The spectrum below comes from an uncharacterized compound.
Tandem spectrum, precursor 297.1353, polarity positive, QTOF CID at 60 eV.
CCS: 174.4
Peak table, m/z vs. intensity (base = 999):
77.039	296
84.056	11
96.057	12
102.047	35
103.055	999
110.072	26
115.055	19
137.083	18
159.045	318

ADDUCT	[M+H]+
PRECURSOR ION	C16H17N4O2+
FRAGMENTS	159.045 C10H7O2+, 103.055 C8H7+, 102.047 C8H6+, 77.039 C6H5+
DIAGNOSTIC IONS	77.039 = phenyl
FORMULA	C16H16N4O2
GROUPS	amide; benzene ring; furan
SMILES	Cc1cccc2cc(C(=O)N3CCn4c(C)nnc4C3)oc12
